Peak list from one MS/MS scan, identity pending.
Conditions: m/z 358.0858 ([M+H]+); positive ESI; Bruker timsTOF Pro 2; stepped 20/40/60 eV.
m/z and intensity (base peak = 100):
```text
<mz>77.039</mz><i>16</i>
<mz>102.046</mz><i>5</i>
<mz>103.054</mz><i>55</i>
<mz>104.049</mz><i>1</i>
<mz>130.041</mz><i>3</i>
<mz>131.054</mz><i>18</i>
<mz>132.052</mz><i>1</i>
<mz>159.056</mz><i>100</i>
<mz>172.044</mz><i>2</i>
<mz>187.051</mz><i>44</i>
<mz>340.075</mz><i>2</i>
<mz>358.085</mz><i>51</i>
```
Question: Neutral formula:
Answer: C17H15N3O4S
Question: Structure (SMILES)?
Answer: CS(=O)(=O)c1ccc(NC(=O)Cc2n[nH]c(=O)c3ccccc23)cc1
